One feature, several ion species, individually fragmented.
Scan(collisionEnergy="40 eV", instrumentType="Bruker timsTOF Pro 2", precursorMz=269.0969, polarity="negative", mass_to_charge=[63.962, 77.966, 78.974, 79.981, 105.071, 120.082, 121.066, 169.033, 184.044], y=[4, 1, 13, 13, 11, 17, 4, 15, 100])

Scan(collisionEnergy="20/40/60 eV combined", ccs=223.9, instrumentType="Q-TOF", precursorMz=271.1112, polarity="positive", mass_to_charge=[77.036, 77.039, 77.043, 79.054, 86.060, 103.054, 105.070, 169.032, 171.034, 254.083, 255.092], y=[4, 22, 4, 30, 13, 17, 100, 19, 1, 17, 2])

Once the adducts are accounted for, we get 270.1042 from 269.0969 as [M-H]-; 270.1039 from 271.1112 as [M+H]+.
Q: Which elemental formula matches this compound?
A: C12H18N2O3S
Q: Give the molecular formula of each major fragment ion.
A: from the [M+H]+ precursor, 254.083 C12H16NO3S+; 169.032 C8H9O2S+; 105.070 C8H9+; 103.054 C8H7+; 77.039 C6H5+
Q: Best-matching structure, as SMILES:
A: Cc1ccc(C)c(S(=O)(=O)NCCCC(N)=O)c1
